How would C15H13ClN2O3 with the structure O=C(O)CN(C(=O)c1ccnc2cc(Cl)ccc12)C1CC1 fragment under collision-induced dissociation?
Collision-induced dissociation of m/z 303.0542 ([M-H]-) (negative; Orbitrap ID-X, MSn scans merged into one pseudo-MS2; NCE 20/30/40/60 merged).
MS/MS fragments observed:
strong (>30%): 162.0116 176.0272 216.0096 231.0694
medium (5-30%): 229.0536 303.0549
weak (<5%): 180.0217 180.0693 195.0924 201.0223 216.0458 257.0488
